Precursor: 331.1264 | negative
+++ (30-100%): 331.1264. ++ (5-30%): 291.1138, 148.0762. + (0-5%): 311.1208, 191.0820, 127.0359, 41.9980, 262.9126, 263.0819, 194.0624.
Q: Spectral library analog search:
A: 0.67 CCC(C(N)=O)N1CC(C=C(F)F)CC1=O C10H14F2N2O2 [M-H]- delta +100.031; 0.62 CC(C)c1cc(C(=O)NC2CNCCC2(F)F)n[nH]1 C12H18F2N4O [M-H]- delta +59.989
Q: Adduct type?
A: [M-H]-
Q: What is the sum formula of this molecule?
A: C18H18F2N2O2
Q: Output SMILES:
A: O=C(NCCc1cccc(F)c1F)c1cc(=O)[nH]c2c1CCCC2
Q: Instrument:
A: Orbitrap ID-X
Q: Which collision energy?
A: NCE 20
